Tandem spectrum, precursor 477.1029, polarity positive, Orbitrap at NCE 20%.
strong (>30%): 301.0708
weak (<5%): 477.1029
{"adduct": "[M+H]+", "neutral_mass": "476.0955", "formula": "C22H20O12", "fragments": "301.0708 C16H13O6+", "neutral_losses": "C6H8O6 (an anhydro-hexuronic acid) to 301.0708", "smiles": "c1(OC2OC(C(=O)O)C(O)C(O)C2O)cc2oc(-c3ccccc3O)cc(=O)c2c(O)c1OC"}
